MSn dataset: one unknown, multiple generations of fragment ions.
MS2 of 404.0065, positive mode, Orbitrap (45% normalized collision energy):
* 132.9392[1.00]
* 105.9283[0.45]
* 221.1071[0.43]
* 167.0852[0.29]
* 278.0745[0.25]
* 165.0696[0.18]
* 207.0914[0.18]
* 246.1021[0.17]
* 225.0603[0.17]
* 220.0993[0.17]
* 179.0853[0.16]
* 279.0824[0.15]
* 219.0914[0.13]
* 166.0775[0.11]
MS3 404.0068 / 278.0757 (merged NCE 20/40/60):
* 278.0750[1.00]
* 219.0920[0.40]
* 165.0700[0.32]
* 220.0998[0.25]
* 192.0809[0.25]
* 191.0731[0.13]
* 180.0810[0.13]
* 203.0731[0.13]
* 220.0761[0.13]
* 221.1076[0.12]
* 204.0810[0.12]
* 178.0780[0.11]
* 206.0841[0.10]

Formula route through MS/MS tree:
C17H15BrN3O2S+, minus CH3BrO2 gives C16H12N3S+
1. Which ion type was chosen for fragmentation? [M+H]+
2. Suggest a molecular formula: C17H14BrN3O2S
3. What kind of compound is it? Triazoles
4. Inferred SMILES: O=C(O)CSc1nnc(Br)n1-c1ccc(C2CC2)c2ccccc12
5. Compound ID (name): Lesinurad
